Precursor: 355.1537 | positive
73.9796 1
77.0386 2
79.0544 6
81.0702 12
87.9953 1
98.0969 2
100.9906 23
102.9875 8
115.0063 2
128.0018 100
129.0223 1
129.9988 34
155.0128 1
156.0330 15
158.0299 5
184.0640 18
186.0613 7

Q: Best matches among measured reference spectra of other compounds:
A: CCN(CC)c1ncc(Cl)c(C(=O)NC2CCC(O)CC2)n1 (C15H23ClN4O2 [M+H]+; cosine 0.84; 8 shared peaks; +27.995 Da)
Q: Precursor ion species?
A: [M+H]+
Q: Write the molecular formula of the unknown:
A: C16H23ClN4O3
Q: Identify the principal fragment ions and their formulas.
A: 184.0640 C8H11ClN3+, 156.0330 C6H7ClN3+, 128.0018 C4H3ClN3+, 81.0702 C6H9+, 79.0544 C6H7+
Q: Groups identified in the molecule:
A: carboxylic acid, amide, pyrimidine, aryl chloride
Q: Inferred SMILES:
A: CCN(CC)c1ncc(Cl)c(C(=O)NC2(C(=O)O)CCCCC2)n1
Q: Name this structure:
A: 1-[5-chloro-2-(diethylamino)pyrimidine-4-amido]cyclohexane-1-carboxylic acid
Q: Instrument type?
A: Bruker timsTOF Pro 2
Q: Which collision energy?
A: 60 eV
Q: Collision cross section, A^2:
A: 184.6
